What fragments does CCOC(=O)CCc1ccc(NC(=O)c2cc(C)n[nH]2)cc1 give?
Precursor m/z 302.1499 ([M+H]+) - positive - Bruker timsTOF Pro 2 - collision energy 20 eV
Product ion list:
302.151=14.1;284.140=3.1;274.119=2.2;256.109=6.7;214.098=25.5;109.040=100.0
